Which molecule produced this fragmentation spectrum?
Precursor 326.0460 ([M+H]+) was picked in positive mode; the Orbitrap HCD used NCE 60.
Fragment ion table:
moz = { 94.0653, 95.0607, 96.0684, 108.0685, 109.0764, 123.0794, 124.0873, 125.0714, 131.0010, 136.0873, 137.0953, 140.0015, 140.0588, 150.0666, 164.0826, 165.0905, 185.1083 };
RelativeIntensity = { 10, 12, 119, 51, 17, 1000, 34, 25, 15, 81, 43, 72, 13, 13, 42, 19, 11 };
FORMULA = C14H13Cl2N3O2
SMILES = O(CC(=O)Nc1nc(C)cc(C)n1)c1ccc(Cl)cc1Cl
